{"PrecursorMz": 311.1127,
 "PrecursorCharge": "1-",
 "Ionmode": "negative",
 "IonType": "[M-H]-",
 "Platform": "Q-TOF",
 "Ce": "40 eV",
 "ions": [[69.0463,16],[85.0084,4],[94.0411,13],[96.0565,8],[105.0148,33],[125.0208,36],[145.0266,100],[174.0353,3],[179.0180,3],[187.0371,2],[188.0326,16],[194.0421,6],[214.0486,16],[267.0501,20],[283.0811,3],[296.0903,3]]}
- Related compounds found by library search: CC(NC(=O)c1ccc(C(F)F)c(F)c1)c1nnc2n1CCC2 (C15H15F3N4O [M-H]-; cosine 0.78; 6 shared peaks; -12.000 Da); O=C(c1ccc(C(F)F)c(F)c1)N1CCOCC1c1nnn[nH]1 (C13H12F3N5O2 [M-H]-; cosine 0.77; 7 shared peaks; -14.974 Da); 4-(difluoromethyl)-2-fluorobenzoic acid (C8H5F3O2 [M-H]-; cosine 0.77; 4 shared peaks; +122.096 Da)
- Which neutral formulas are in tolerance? C14H15F3N4O (+0.6 ppm), C14H23F3S2 (+2.1 ppm), C10H22FN4O2PS (+4.7 ppm), C13H20ClF3N2O (-5.3 ppm); 45 CHNOPSFCl formulas within 10 ppm
- Elemental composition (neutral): C14H15F3N4O
- Annotated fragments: 145.0266 C7H4F3-; 125.0208 C7H3F2-; 105.0148 C7H2F-
- Annotated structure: CCn1ncnc1C(C)NC(=O)c1ccc(F)c(C(F)F)c1
- Which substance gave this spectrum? 3-(difluoromethyl)-N-[1-(1-ethyl-1H-1,2,4-triazol-5-yl)ethyl]-4-fluorobenzamide
